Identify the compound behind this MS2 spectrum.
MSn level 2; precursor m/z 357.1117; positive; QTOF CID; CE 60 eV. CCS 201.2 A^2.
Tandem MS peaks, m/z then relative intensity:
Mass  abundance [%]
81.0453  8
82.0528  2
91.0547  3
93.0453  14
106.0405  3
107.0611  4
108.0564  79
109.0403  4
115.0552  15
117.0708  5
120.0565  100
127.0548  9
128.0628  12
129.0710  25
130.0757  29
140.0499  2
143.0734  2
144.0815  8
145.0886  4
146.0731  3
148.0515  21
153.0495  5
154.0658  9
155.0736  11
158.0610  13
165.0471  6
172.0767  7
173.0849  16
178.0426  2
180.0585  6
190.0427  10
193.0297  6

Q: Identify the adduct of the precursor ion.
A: [M+H]+
Q: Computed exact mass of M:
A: 356.1040
Q: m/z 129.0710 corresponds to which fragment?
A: C10H9+
Q: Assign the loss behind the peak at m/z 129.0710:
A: C8H9ClN4O2
Q: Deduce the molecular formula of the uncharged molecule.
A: C18H17ClN4O2
Q: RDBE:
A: 12
Q: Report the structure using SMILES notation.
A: Cc1cc(Cl)cc2c1CN(C(=O)c1cc(-c3cnn(C)c3)no1)CC2
Q: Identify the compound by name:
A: 6-chloro-8-methyl-2-[3-(1-methyl-1H-pyrazol-4-yl)-1,2-oxazole-5-carbonyl]-1,2,3,4-tetrahydroisoquinoline
